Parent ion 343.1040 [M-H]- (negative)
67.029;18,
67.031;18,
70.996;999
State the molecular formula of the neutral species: C17H17FN4OS. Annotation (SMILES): Cc1nc(Cc2ccc(F)cc2)sc1C(=O)NCCn1ccnc1. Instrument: Bruker timsTOF Pro 2. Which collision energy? 60 eV. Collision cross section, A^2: 190.0.
